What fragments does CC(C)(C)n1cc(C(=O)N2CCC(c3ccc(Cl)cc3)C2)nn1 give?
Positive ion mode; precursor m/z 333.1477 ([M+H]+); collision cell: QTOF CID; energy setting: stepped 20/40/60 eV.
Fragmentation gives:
| m/z | rel. int. |
|---|---|
| 125.016 | 11 |
| 127.055 | 7 |
| 128.063 | 13 |
| 129.070 | 10 |
| 130.076 | 17 |
| 145.090 | 9 |
| 165.047 | 13 |
| 180.058 | 100 |
| 204.058 | 13 |
| 249.080 | 21 |
| 277.086 | 70 |
| 333.149 | 10 |
Ion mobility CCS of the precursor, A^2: 185.7
